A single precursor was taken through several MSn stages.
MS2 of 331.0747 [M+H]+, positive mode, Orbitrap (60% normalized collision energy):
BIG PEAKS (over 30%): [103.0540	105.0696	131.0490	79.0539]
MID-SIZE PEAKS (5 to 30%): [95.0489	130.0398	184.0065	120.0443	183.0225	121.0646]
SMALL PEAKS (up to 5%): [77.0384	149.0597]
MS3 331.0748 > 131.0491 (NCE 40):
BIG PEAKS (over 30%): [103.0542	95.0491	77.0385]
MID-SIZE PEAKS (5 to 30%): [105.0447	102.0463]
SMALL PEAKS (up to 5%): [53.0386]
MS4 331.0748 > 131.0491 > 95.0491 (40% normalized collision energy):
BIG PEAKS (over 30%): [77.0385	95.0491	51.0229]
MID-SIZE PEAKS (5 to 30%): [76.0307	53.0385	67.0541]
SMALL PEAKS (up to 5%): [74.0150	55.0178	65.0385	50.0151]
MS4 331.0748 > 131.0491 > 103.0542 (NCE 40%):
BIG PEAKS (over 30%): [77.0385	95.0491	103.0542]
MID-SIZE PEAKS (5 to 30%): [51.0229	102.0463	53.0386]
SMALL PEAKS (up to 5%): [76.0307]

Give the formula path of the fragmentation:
C16H15N2O4S+ -(C7H8N2O3S)-> C9H7O+ -(C3)-> C6H7O+
C16H15N2O4S+ -(C7H8N2O3S)-> C9H7O+ -(CO)-> C8H7+
Formula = C16H14N2O4S
Smiles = N#Cc1ccccc1S(=O)(=O)NCCc1cccc(C(=O)O)c1
